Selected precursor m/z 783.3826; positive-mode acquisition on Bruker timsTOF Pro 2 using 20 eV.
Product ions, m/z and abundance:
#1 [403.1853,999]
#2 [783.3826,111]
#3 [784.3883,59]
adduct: [2M+Na]+
neutral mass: 380.1961
formula: C20H24N6O2
fragments: 403.1853 C20H24N6NaO2+
